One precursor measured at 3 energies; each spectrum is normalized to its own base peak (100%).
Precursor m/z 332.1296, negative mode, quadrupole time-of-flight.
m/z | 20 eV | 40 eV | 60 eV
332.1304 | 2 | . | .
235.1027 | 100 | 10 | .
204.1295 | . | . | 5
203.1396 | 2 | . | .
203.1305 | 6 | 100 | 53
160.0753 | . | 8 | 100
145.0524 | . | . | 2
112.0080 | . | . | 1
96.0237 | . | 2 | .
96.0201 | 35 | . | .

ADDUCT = [M-H]-
FORMULA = C14H19N7OS
SMILES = CCCCc1c(C)nc2nc(SCc3nc(=O)[nH][nH]3)nn2c1C
